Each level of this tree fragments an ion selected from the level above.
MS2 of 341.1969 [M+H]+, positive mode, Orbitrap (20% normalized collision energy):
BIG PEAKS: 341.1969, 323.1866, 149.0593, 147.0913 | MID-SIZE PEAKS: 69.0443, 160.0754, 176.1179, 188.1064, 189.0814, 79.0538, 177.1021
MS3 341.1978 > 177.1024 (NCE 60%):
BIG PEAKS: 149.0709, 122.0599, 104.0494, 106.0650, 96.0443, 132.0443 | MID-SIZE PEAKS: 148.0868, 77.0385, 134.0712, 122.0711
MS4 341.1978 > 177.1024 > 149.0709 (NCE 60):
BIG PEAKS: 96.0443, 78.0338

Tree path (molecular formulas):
C19H25N4O2+ -(C9H12N2O)-> C10H13N2O+ -(C2H4)-> C8H9N2O+
1. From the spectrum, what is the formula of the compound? C19H24N4O2
2. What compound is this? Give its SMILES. O=C(NC1CC(Cn2cccn2)CC1O)c1ccc(C2CCC2)nc1
